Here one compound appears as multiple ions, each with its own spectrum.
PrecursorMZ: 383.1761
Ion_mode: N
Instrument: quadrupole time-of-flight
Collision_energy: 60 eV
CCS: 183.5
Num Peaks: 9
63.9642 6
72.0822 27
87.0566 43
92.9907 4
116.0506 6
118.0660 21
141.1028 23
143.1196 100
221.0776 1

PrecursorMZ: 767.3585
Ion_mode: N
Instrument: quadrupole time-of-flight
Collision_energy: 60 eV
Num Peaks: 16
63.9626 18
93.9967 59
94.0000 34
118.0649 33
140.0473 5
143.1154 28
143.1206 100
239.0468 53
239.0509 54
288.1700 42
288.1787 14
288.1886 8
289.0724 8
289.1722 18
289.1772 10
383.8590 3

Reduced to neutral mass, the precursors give 384.1834 from 383.1761 as [M-H]-; 384.1829 from 767.3585 as [2M-H]-.
FORMULA	C17H28N4O4S
FRAGMENTS	from the [2M-H]- precursor, 143.1206 C7H15N2O-, 140.0473 C5H6N3O2-, 118.0649 C8H8N-, 93.9967 CH4NO2S-, 63.9626 O2S-
SMILES	CNS(=O)(=O)Cc1ccc(CNC(=O)N(C)CC(=O)NC(C)(C)C)cc1
